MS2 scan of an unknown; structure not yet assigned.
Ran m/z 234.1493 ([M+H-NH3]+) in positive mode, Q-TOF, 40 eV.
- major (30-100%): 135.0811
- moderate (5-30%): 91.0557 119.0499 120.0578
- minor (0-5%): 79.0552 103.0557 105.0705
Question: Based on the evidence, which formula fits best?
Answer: C14H22N2O2
Question: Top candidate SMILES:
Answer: COc1ccc(CN(C)C(=O)CCCN)cc1C
